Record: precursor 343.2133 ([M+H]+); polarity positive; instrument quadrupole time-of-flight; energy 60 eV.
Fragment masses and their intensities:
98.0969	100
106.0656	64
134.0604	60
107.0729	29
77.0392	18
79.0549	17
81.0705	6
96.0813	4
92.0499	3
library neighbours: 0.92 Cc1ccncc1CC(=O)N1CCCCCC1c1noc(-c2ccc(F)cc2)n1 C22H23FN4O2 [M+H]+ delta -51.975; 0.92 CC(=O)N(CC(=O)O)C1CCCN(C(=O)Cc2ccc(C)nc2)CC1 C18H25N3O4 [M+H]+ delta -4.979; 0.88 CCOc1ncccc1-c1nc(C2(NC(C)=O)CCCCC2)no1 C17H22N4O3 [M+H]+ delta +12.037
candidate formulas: C19H26N4O2 (+1.3 ppm), C19H34OS2 (+2.7 ppm), C11H31ClN8S (-6.0 ppm), C12H31N4O5P (+8.2 ppm), C19H31FO2S (+9.2 ppm); 34 CHNOPSFCl formulas within 10 ppm
formula: C19H26N4O2
smiles: Cc1ccc(CC(=O)N2CCCCCC2c2noc(C(C)C)n2)cn1
